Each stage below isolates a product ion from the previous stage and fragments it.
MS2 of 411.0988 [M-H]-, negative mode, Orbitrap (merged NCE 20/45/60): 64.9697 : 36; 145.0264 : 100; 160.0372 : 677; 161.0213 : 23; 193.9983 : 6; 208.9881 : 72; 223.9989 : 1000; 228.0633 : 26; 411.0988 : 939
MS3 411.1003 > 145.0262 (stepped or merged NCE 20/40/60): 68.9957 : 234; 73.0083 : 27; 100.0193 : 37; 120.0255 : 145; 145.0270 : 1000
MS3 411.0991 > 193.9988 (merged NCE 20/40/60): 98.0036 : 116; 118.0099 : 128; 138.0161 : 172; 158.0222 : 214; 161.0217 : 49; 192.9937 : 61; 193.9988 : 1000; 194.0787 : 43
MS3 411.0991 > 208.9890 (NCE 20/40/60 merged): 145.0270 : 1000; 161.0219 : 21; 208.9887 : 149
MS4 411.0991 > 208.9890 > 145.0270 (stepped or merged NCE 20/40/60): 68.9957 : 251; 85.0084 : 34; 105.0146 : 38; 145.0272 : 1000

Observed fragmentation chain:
C19H18F3N2O3S- -(C12H14N2O3S)-> C7H4F3-
C19H18F3N2O3S- -(C12H14N2O)-> C7H4F3O2S- -(O2S)-> C7H4F3-
Formula: C19H19F3N2O3S
Smiles: FC(F)(F)c1cccc(S(=O)(=O)NCC2CC(=O)N(c3ccc(C)cc3)C2)c1
